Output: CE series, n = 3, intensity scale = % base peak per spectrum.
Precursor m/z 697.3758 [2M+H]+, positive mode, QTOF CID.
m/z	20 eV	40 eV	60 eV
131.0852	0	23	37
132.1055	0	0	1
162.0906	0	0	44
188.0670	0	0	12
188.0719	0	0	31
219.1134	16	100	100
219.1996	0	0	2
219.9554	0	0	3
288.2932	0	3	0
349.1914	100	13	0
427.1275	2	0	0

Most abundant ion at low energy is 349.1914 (C22H25N2O2+); at high energy it is 219.1134 (C12H15N2O2+).
Give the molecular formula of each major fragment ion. 349.1914 C22H25N2O2+; 219.1134 C12H15N2O2+; 188.0719 C11H10NO2+; 162.0906 C10H12NO+; 131.0852 C10H11+
Identify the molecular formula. C22H24N2O2
Top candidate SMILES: CC(=O)N1CCc2cc(C(=O)N(C)C3CCCc4ccccc43)ccc21
